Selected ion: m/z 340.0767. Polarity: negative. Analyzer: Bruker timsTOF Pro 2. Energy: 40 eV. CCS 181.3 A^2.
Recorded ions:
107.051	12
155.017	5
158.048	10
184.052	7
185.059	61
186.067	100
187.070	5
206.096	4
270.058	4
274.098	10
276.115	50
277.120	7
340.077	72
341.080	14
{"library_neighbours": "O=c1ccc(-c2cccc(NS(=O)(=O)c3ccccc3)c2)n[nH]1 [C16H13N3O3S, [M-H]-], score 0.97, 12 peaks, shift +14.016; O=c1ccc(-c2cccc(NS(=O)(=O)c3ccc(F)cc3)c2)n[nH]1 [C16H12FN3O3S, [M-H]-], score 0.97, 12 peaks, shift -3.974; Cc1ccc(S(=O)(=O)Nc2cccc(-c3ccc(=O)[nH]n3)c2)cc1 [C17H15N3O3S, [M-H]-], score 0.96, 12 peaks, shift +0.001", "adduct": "[M-H]-", "neutral_mass": "341.0834", "formula": "C17H15N3O3S", "groups": "aniline nitrogen; sulfonamide; benzene ring", "smiles": "Cc1cccc(S(=O)(=O)Nc2cccc(-c3ccc(=O)[nH]n3)c2)c1"}
